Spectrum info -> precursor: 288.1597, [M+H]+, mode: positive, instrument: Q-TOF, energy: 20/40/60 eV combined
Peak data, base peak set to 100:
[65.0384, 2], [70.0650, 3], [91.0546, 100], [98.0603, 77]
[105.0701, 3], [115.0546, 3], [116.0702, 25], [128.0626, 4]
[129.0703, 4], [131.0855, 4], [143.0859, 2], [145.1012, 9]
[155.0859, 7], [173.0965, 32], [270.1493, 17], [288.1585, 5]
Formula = C17H21NO3
Smiles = O=C(CC1CC(c2ccccc2)C1)NC1CC(C(=O)O)C1
